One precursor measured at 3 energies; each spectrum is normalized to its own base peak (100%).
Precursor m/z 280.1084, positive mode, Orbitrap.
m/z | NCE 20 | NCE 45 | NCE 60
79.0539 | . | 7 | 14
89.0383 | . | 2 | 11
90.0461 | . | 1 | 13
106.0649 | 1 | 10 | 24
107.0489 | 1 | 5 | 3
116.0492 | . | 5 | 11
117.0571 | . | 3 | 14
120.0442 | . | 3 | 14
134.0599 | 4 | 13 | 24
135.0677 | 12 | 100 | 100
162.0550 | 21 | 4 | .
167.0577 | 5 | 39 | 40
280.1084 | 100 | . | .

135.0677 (C8H9NO+) becomes the base peak at high energy, while 280.1084 (C16H14N3O2+) holds that role at low energy.
1. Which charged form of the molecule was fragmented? [M+H]+
2. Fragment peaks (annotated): 135.0677 C8H9NO+, 134.0599 C8H8NO+, 120.0442 C7H6NO+, 117.0571 C8H7N+, 116.0492 C8H6N+, 106.0649 C7H8N+, 79.0539 C6H7+
3. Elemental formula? C16H13N3O2
4. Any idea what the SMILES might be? o1nc(-c2ccccc2)nc1-c1cc(C2CC2)[nH]c(=O)c1
